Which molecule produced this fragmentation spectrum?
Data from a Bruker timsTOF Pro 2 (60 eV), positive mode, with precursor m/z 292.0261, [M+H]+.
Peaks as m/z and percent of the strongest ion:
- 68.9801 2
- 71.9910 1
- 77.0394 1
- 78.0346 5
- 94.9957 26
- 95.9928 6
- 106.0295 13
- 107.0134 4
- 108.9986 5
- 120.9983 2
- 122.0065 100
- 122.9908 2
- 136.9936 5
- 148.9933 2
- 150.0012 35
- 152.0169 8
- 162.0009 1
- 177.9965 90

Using [M+H]+, the arithmetic 292.0261 - 1.0073 gives 291.0188 Da for M.
formula_candidates=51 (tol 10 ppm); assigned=C11H8F3NO3S; error=+3.9 ppm; rdbe=7
Explaining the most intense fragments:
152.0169 C7H6NOS+, loss of C4H3F3O2
150.0012 C7H4NOS+, loss of C4H5F3O2
122.0065 C6H4NS+, loss of C5H5F3O3
Explained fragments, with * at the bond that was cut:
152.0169 *Sc1nc2ccc(*)cc2o1
150.0012 *Sc1nc2ccc(*)cc2o1
Annotation: COC(=O)c1ccc2nc(SCC(F)(F)F)oc2c1, C11H8F3NO3S
